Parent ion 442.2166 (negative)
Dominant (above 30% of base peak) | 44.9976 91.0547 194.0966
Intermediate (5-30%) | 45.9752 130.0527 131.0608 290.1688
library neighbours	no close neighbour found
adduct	[M+HCOO]-
neutral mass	397.2188
formula	C23H31N3OS
smiles	CN(C)C1CCCCC1NC(=S)NC(c1ccccc1)C(O)c1ccccc1
instrument	Orbitrap ID-X
collision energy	NCE 60
